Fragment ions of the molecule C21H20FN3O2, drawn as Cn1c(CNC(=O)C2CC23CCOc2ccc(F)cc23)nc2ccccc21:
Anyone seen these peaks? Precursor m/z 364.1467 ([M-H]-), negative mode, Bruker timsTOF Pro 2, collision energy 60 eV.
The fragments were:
30-100%: [177.072 [C11H10FO-] / 148.033 / 175.056 [C11H8FO-] / 135.024]
5-30%: [151.056 / 161.042 [C10H6FO-] / 159.061 [C11H8F-] / 111.026 [C6H4FO-] / 133.046 [C9H6F-] / 102.035 [C7H4N-] / 131.061 [C8H7N2-] / 124.031 / 124.035 / 161.037 / 155.049 [C11H7O-] / 137.040 [C11H5-]]
CCS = 191.2
